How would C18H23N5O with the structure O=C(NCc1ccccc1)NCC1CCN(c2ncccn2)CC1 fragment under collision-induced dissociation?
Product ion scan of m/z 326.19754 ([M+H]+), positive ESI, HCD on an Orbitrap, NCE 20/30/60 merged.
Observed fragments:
70.06493	12
91.05402	28
108.05548	20
122.07114	15
148.08680	4
150.10240	5
162.10249	4
176.11825	29
179.12899	41
205.10833	18
219.12396	100
326.19689	18
